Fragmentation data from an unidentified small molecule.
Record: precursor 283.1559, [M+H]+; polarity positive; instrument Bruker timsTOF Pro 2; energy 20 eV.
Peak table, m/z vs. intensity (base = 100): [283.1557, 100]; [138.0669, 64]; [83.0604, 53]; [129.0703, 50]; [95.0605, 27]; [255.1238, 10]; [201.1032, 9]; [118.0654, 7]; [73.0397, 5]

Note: [M+H]+ assumed; M = 283.1559 - 1.0073 = 282.1486 Da.
For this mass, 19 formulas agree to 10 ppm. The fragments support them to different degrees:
C8H20ClFN8 +1.0 ppm, 83%
C16H18N4O +2.0 ppm, 100%
C13H19FN4O2 -2.1 ppm, 96%
C14H23N2O2P -3.9 ppm, 92%
C13H22N4OS -10.0 ppm, 92%
Result: C16H18N4O explains the most MS/MS signal at +2.0 ppm, RDBE 10.
Interpreting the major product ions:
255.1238 C14H15N4O+, loss of ethylene (C2H4)
201.1032 C12H13N2O+, loss of C4H6N2
138.0669 C6H8N3O+, loss of C10H11N
129.0703 C10H9+, loss of C6H10N4O
118.0654 C8H8N+, loss of C8H11N3O
95.0605 C5H7N2+, loss of C11H12N2O
83.0604 C4H7N2+, loss of C12H12N2O
73.0397 C2H5N2O+, loss of C14H14N2
Fragments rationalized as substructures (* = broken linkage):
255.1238 *C1c2ccccc2C(*)N1C(=O)NCc1cnn(C)c1
201.1032 *CNC(=O)N1C2CCC1c1ccccc12
138.0669 *C(=O)NCc1cnn(C)c1
129.0703 *C1CCC(*)c2ccccc21
Identification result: N-[(1-methyl-1H-pyrazol-4-yl)methyl]-11-azatricyclo[6.2.1.0,2,7]undeca-2,4,6-triene-11-carboxamide (C16H18N4O) with SMILES Cn1cc(CNC(=O)N2C3CCC2c2ccccc23)cn1.
